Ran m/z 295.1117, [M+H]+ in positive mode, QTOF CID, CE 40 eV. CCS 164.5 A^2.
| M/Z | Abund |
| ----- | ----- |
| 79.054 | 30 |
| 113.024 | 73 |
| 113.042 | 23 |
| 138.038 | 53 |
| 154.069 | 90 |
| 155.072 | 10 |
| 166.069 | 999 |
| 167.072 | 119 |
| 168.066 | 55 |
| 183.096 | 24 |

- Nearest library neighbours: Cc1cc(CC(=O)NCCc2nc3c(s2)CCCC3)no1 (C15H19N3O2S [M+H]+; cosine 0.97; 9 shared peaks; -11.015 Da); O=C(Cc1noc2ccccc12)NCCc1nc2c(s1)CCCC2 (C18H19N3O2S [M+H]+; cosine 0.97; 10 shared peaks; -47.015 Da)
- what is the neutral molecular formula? C14H18N2O3S
- Precursor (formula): C14H19N2O3S+
- Interpreted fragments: 166.069 C9H12NS+; 154.069 C8H12NS+; 138.038 C7H8NS+; 113.024 C5H5O3+
- Equivalents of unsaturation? 7
- Name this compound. 2-{[2-(4,5,6,7-tetrahydro-1,3-benzothiazol-2-yl)ethyl]carbamoyl}cyclopropane-1-carboxylic acid
- Annotated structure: O=C(O)C1CC1C(=O)NCCc1nc2c(s1)CCCC2
